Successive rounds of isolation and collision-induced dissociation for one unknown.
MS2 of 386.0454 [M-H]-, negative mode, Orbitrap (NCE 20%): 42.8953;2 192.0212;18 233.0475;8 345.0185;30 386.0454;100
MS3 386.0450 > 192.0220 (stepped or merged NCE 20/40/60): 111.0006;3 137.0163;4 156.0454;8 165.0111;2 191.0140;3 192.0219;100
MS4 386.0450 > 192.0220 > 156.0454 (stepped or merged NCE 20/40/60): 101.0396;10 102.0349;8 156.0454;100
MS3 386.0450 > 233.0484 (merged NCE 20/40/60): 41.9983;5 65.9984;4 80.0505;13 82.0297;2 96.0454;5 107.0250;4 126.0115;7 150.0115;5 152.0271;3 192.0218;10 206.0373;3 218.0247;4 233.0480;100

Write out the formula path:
C19H14Cl2N3O2- -(C7H4ClNO)-> C12H10ClN2O-
From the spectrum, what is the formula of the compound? C19H15Cl2N3O2. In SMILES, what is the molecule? Cc1cc(C(=CNc2ccc(Cl)cc2)C(=O)Nc2ccc(Cl)cc2)on1. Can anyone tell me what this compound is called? CCMI.
